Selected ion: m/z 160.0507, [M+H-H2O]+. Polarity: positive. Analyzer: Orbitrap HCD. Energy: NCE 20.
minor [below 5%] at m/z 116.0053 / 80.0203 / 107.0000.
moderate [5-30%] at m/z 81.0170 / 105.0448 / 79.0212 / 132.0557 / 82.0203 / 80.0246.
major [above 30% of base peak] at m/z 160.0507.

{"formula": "C8H7N3O2", "fragments": "132.0557 C7H6N3+", "smiles": "Cc1nn2cccnc2c1C(=O)O"}
